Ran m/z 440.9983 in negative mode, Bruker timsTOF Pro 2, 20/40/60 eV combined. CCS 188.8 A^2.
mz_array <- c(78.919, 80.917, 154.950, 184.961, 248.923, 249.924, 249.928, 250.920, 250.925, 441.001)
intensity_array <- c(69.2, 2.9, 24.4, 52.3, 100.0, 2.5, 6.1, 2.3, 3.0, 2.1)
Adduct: [M-H]-
Formula: C14H15BrN6O4S
Diagnostic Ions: 78.919 = bromide
Smiles: COc1ccc(Br)cc1S(=O)(=O)Nc1nnn(Cc2noc(C)n2)c1C
